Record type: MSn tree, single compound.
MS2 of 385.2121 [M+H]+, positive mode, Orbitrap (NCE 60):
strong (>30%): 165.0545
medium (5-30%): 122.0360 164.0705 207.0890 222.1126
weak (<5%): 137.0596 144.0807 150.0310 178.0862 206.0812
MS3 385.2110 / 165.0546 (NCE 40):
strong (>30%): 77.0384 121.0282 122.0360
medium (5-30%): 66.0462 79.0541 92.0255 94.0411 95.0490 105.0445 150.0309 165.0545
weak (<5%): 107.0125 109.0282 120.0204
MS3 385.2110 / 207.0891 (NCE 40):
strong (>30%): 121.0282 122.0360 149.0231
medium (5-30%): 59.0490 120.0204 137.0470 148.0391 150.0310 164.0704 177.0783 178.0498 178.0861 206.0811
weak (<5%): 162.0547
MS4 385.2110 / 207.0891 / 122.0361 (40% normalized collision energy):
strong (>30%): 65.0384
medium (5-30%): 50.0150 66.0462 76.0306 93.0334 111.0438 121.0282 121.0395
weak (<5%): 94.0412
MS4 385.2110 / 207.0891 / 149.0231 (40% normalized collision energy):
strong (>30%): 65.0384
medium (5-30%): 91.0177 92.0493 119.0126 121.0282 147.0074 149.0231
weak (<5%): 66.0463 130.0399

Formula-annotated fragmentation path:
C22H29N2O4+, minus C13H20N2O gives C9H9O3+
C22H29N2O4+, minus C11H16NO gives C11H13NO3+, minus C4H7NO gives C7H6O2+
C22H29N2O4+, minus C11H16NO gives C11H13NO3+, minus C3H8N gives C8H5O3+
FORMULA: C22H28N2O4
SMILES: COc1cccc(C(=O)NCCCN2CCOC(c3ccccc3)C2)c1OC
